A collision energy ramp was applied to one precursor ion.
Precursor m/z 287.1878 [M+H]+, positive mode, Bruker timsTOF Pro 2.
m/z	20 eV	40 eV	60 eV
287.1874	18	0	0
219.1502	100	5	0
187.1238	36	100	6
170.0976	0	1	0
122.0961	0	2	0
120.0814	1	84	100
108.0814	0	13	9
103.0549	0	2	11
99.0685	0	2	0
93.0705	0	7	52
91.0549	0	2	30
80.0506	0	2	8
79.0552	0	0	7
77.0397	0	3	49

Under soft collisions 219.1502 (C13H19N2O+) leads; under hard collisions 120.0814 (C8H10N+) leads.
formula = C16H22N4O
smiles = COC1CC(c2ncc[nH]2)N(Cc2cc(C)cc(C)n2)C1
